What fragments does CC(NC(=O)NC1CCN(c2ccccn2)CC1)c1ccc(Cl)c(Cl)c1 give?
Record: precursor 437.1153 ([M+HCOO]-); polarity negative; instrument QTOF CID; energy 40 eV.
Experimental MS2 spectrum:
144.961=1000
213.983=328
391.102=39
391.109=143
